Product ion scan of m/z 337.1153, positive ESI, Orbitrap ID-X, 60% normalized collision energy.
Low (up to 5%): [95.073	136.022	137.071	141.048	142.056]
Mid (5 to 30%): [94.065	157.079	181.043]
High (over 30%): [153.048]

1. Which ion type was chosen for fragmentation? [M+H]+
2. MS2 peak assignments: 181.043 C8H9N2OS+; 157.079 C7H13N2S+; 153.048 C7H9N2S+
3. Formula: C15H20N4OS2
4. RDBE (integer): 8
5. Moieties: amide; thioether; thiazole; pyrimidine
6. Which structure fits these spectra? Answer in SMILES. Cc1cc(C)nc(SCC(=O)Nc2nc(C(C)(C)C)cs2)n1
7. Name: N-(4-tert-butyl-1,3-thiazol-2-yl)-2-[(4,6-dimethyl-2-pyrimidinyl)sulfanyl]acetamide
